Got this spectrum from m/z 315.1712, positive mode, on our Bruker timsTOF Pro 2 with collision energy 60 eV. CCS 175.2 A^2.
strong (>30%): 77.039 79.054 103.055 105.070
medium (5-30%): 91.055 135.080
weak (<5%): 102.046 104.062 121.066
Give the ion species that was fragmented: [M+H]+
Neutral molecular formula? C18H22N2O3
Structure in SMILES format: COc1cc(C)ccc1CNC(=O)NC(CO)c1ccccc1
